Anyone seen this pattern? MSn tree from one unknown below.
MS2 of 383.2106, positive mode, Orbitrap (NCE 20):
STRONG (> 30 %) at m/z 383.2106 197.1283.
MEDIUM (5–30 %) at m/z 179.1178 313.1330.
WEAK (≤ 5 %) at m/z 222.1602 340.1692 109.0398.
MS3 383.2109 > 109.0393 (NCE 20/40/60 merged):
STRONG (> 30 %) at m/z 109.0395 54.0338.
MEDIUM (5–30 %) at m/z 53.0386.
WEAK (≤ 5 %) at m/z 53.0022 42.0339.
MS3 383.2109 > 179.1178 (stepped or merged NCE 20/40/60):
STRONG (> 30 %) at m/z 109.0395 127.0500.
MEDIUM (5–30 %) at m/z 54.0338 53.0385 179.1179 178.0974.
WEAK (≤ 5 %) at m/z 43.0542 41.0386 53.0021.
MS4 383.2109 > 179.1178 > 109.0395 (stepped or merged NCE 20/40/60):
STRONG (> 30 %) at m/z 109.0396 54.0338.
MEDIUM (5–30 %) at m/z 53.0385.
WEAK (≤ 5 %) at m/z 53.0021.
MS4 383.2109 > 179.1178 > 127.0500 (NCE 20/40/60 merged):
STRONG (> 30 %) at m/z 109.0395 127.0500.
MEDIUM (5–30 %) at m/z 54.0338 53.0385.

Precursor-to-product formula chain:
C18H31N4O3S+ -(C13H26N2O2S)-> C5H5N2O+
C18H31N4O3S+ -(C8H16N2O2S)-> C10H15N2O+ -(C5H10)-> C5H5N2O+
{"adduct": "[M+H]+", "formula": "C18H30N4O3S", "smiles": "CCC(CC)n1nc(C(=O)N2CCN(C3CCS(=O)(=O)C3)CC2)cc1C"}
